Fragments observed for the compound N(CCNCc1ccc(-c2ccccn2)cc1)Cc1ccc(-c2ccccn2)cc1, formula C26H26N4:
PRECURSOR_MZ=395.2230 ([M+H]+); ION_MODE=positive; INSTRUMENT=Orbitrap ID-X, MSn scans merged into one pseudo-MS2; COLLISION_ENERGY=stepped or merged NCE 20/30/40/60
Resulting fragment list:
strong (>30%): 167.0730 [C12H9N+] 168.0808 [C12H10N+]
medium (5-30%): 139.0542 [C11H7+] 166.0652 [C12H8N+] 169.0886 [C12H11N+] 185.1074 [C12H13N2+] 211.1232 [C14H15N2+] 395.2233 [C26H27N4+]
